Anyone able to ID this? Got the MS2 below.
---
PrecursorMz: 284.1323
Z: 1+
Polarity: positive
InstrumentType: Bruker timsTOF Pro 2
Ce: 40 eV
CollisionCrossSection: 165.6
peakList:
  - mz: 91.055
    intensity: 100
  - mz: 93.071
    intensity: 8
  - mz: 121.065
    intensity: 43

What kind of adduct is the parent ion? [M+H]+. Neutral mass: 283.1242. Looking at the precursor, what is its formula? C14H22NO3S+. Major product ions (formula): 121.065 C8H9O+; 93.071 C7H9+; 91.055 C7H7+. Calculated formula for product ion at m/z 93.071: C7H9+. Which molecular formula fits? C14H21NO3S. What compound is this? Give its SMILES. COc1ccccc1CNCC1CCS(=O)(=O)CC1.
